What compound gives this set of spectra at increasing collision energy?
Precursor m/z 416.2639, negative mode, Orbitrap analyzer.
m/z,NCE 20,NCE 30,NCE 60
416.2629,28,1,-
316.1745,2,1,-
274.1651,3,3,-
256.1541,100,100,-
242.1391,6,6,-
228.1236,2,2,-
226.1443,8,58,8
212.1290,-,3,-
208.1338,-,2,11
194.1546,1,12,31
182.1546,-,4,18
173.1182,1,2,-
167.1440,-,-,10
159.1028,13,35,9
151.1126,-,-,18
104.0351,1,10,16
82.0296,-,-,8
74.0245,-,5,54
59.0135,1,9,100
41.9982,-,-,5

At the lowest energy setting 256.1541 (C13H22NO4-) is the base peak; at the highest, 59.0135 (C2H3O2-) is.
Which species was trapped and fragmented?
[M-H]-
Which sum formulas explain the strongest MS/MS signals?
256.1541 C13H22NO4-; 226.1443 C12H20NO3-; 208.1338 C12H18NO2-; 194.1546 C12H20NO-; 182.1546 C11H20NO-; 159.1028 C8H15O3-; 151.1126 C10H15O-; 104.0351 C3H6NO3-
Top-ranked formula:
C21H39NO7
Assign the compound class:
Amino acids, peptides, and analogues
Compound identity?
3-hydroxy-2-[[3-(3-hydroxy-6-methylheptanoyl)oxy-8-methylnonanoyl]amino]propanoic acid
SMILES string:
CC(C)CCCCC(CC(=O)NC(CO)C(=O)O)OC(=O)CC(O)CCC(C)C
